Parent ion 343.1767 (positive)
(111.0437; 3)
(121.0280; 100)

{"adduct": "[M+H]+", "neutral_mass": "342.1692", "formula": "C18H22N4O3", "fragments": "121.0280 C7H5O2+", "rdbe": "10", "groups": "amide, lactam, benzene ring, pyrazole", "smiles": "c12c(NC(=O)c3ccc(OC(C)C)cc3)nn(C)c1NC(=O)CC2C", "instrument": "Orbitrap ID-X", "collision_energy": "NCE 60"}
